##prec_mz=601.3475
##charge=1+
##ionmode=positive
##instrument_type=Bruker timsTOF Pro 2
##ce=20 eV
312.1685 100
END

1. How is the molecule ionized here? [2M+Na]+
2. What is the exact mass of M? 289.1790
3. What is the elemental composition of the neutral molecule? C16H23N3O2
